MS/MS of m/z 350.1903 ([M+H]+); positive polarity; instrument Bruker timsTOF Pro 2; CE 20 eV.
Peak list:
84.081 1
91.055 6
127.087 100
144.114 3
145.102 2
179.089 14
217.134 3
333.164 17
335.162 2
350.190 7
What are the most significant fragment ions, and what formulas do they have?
333.164 C18H25N2O2S+, 179.089 C11H15S+, 144.114 C6H14N3O+, 127.087 C6H11N2O+, 91.055 C7H7+
Formula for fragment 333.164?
C18H25N2O2S+
Neutral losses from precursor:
H3N (ammonia) to 333.164
Top-ranked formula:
C18H27N3O2S
rdbe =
7
List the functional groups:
amide; urea; thioether; benzene ring; piperidine
Can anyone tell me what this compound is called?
4-[2-(benzylsulfanyl)-3-methylbutanamido]piperidine-1-carboxamide
Output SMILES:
O=C(NC1CCN(C(N)=O)CC1)C(SCc1ccccc1)C(C)C
